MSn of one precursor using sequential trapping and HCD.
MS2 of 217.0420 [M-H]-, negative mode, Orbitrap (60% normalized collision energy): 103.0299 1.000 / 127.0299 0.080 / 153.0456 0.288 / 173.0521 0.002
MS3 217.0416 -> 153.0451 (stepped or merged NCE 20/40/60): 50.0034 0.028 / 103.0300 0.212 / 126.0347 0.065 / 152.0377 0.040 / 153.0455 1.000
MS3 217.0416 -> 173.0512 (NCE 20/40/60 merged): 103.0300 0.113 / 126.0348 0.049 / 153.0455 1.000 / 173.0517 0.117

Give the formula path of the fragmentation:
C11H6FN2O2- -(CHFO2)-> C10H5N2-
C11H6FN2O2- -(CO2)-> C10H6FN2-
Formula	C11H7FN2O2
Smiles	n1cncc(-c2ccc(C(=O)O)c(F)c2)c1
